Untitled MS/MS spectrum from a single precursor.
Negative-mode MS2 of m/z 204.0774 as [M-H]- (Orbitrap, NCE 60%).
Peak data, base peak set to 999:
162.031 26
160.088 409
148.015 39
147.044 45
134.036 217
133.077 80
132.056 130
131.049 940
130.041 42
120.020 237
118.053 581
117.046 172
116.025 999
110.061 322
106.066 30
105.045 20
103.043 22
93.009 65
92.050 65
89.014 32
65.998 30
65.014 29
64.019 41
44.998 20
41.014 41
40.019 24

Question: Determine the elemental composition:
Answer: C10H11N3O2
Question: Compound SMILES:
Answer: CCn1ncc2c(C(=O)O)cc(C)nc21
Question: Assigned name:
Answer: 1-ethyl-6-methyl-1H-pyrazolo[3,4-b]pyridine-4-carboxylic acid
